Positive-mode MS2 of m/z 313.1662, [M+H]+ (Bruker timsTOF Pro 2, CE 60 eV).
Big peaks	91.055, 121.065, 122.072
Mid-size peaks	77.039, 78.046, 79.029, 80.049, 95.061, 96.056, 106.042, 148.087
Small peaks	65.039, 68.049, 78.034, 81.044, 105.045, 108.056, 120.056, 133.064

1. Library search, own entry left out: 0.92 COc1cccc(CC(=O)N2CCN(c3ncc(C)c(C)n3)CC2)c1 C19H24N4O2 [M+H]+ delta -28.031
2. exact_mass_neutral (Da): 312.1586
3. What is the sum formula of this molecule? C17H20N4O2
4. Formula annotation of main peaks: 122.072 C6H8N3+; 121.065 C8H9O+; 96.056 C4H6N3+; 95.061 C5H7N2+; 91.055 C7H7+; 80.049 C5H6N+; 78.046 C6H6+; 77.039 C6H5+
5. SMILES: COc1cccc(CC(=O)N2CCN(c3ncccn3)CC2)c1
